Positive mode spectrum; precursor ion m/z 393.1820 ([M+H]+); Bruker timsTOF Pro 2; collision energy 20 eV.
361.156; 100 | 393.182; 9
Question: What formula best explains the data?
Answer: C23H24N2O4
Question: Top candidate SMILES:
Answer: COC(=O)c1cccc2c1CCCN2C(=O)Cc1ccc(N2CCCC2=O)cc1
